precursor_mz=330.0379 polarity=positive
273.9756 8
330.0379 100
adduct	[M+H]+
formula	C11H16BrN5S
fragments	273.9756 C7H9BrN5S+
neutral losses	C4H8 (butene) to 273.9756
smiles	Cc1c(Br)c(-c2nnc(NCC(C)C)s2)nn1C
instrument	Orbitrap ID-X
collision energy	NCE 20%
